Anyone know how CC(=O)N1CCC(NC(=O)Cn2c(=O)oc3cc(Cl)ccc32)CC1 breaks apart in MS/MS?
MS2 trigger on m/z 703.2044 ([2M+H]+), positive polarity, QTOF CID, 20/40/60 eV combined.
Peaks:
84.0812: 7; 126.0908: 5; 310.0953: 26; 352.1061: 100
Ion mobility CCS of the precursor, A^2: 248.9
